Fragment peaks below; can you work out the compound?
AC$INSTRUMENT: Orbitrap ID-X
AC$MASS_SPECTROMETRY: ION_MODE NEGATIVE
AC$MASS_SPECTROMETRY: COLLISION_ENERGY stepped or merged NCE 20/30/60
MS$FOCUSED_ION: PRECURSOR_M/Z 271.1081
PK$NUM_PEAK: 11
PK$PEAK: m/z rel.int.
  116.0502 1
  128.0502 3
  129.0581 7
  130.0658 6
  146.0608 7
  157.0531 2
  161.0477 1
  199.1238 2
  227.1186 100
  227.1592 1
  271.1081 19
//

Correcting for [M-H]-, the parent compound comes out at 271.1081 + 1.0073 = 272.1154 Da.
Q: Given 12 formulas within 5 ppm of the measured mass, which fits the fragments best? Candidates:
C9H17N6O2P +1.2 ppm, 21%
C15H16N2O3 -2.6 ppm, 99%
C8H13FN8O2 +3.0 ppm, 21%
C7H18ClFN6O2 -3.7 ppm, 88%
Only C15H16N2O3 explains m/z 199.1238, assigning it to C13H15N2-; C7H18ClFN6O2 does not.
Result: C15H16N2O3 explains the most MS/MS signal at -2.6 ppm, RDBE 9.
Formulas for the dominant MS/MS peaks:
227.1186 C14H15N2O-, loss of carbon dioxide (CO2)
146.0608 C9H8NO-, loss of C6H7NO2
130.0658 C9H8N-, loss of C6H7NO3
129.0581 C9H7N-, loss of C6H8NO3
Which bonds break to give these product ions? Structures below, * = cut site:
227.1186 *c1cn(CC(=O)N2CCCC2)c2ccccc12
146.0608 *C(=O)c1cn(*)c2ccccc12
130.0658 *Cn1cc(*)c2ccccc21
129.0581 *Cn1cc(*)c2ccccc21
We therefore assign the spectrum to O=C(O)c1cn(CC(=O)N2CCCC2)c2ccccc12, a compound of formula C15H16N2O3.
